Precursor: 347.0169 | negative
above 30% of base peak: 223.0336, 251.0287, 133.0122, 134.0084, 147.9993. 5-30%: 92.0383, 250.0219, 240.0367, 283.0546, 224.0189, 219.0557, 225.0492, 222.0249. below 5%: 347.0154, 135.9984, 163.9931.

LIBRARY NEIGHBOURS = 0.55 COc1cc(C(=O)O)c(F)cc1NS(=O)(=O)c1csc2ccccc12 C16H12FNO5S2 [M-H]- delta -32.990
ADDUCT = [M-H]-
FORMULA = C15H12N2O4S2
FRAGMENTS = 147.9993 C8H4OS-, 133.0122 C8H5S-, 92.0383 C5H4N2-
SMILES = COC(=O)c1sc2ccccc2c1S(=O)(=O)Nc1cccnc1
INSTRUMENT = Bruker timsTOF Pro 2
COLLISION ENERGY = 40 eV
CCS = 171.8
